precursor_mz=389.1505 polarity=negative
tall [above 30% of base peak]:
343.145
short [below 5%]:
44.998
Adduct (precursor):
[M+HCOO]-
Candidate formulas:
C22H20N2O2 (-0.5 ppm), C15H20N8S (-2.5 ppm), C17H20F4N2O (+3.3 ppm), C12H29N2O5PS (-3.4 ppm), C15H17FN8O (+4.0 ppm); 31 CHNOPSFCl formulas within 5 ppm
MolecularFormula:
C22H20N2O2
Annotate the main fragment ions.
343.145 C22H19N2O2-
Putative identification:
N-(4-methylphenyl)-3-[(phenylacetyl)amino]benzamide
Report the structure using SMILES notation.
Cc1ccc(NC(=O)c2cccc(NC(=O)Cc3ccccc3)c2)cc1
Instrument:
Orbitrap ID-X
Collision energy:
NCE 15%
